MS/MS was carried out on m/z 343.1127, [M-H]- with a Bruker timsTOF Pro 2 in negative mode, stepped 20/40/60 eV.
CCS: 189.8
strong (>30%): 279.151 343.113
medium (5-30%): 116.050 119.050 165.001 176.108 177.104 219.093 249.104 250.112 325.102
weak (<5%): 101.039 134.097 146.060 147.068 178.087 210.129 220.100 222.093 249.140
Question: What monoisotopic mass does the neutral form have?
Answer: 344.1195
Question: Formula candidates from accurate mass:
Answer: C18H20N2O3S (+1.5 ppm), C9H25N6O2PS2 (-5.3 ppm), C11H20F3N4O3P (-7.4 ppm); 82 CHNOPSFCl formulas within 10 ppm
Question: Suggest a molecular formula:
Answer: C18H20N2O3S
Question: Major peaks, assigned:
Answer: 279.151 C18H19N2O-, 177.104 C10H13N2O-, 176.108 C11H14NO-
Question: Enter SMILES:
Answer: CCN(C)c1ccc(C(=O)NC2CS(=O)(=O)c3ccccc32)cc1
